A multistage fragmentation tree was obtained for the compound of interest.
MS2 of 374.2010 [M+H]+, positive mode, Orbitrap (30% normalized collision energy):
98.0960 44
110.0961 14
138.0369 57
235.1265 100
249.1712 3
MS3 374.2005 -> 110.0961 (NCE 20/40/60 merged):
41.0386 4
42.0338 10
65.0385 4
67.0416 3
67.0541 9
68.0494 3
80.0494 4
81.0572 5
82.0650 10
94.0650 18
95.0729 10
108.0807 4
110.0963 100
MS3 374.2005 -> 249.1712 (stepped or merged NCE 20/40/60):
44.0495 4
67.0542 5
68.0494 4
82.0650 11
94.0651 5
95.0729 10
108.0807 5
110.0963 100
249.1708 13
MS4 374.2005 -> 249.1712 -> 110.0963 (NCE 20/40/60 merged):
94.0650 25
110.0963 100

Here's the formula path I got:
C19H28N5OS+ -(C12H16N4OS)-> C7H12N+
C19H28N5OS+ -(C6H7NS)-> C13H21N4O+ -(C6H9N3O)-> C7H12N+
FORMULA: C19H27N5OS
SMILES: COc1nccnc1N(C)CC1CCN(Cc2nc3c(s2)CCC3)CC1
